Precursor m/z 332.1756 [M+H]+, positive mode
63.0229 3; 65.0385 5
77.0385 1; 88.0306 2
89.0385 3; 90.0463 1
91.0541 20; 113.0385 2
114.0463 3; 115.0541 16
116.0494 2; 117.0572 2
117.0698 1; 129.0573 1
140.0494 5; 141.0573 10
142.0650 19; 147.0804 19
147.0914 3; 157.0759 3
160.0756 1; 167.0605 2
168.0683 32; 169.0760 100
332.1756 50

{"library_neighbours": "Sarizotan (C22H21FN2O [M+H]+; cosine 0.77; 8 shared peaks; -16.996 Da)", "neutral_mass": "331.1685", "formula": "C21H21N3O", "precursor_ion": "C21H22N3O+", "groups": "amide; benzene ring; pyridine", "smiles": "CCCc1ccc(C(=O)NCc2cccnc2-c2ccncc2)cc1", "instrument": "Orbitrap ID-X, MSn scans merged into one pseudo-MS2", "collision_energy": "merged NCE 20/40/45/60"}
